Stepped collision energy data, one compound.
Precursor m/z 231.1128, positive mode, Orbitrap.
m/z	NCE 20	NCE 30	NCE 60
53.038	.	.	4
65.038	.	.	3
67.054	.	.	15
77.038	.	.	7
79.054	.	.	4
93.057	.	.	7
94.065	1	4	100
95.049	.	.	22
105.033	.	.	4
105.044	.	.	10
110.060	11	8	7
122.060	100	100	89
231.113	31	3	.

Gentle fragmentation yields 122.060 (C7H8NO+) as the main ion, while stronger fragmentation makes 94.065 (C6H8N+) the main ion.
adduct: [M+H]+
fragments: 122.060 C7H8NO+; 110.060 C6H8NO+; 95.049 C6H7O+; 94.065 C6H8N+; 67.054 C5H7+
formula: C13H14N2O2
smiles: Nc1ccc(O)c(Cc2cc(N)ccc2O)c1
name: 2,2'-Methylenebis(4-aminophenol)
